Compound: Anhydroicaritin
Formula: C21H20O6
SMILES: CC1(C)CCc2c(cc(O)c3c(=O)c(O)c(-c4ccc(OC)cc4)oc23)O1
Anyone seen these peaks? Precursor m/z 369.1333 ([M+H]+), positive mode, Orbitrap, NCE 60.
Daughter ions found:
productMz <- c(55.018, 107.013, 135.044, 159.080, 187.075, 215.070, 243.065, 298.047, 313.071)
rel_int <- c(5, 9, 32, 5, 23, 8, 21, 8, 100)
annotation <- c("C3H3O+", NA, NA, NA, NA, "C13H11O3+", "C14H11O4+", "C16H10O6+", "C17H13O6+")
